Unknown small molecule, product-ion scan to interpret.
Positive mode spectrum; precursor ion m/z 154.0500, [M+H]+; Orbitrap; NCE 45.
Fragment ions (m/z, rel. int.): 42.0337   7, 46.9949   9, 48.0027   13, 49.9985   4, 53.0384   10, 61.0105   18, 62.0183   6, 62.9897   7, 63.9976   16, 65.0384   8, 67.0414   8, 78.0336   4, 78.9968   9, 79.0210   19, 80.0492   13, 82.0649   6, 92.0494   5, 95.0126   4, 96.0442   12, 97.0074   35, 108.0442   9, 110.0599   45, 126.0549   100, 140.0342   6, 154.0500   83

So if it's [M+H]+, the molecule itself is 154.0500 - 1.0073 = 153.0427 Da.
The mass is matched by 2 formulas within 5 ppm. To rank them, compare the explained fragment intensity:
C7H7NO3 +0.9 ppm, 64%
C5H9F2NS +2.3 ppm, 22%
m/z 126.0549: C6H8NO2+ (C7H7NO3); unassigned (C5H9F2NS).
Best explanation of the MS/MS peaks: C7H7NO3 (+0.9 ppm, RDBE 5).
Fragment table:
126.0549 C6H8NO2+, loss of carbon monoxide (CO)
110.0599 C6H8NO+, loss of carbon dioxide (CO2)
108.0442 C6H6NO+, loss of formic acid (or H2O + CO) (CH2O2)
96.0442 C5H6NO+, loss of C2H2O2
82.0649 C5H8N+, loss of C2O3
80.0492 C5H6N+, loss of C2H2O3
67.0414 C4H5N+, loss of C3H3O3
Structural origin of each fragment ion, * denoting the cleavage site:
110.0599 *c1ccc(=O)n(C)c1
108.0442 *c1ccc(=O)n(C)c1
96.0442 *c1ccc(=O)n(*)c1
Which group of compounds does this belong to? Pyridinecarboxylic acids and derivatives
Annotated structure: 1-methyl-6-oxo-1,6-dihydropyridine-3-carboxylic acid (C7H7NO3), Cn1cc(C(=O)O)ccc1=O
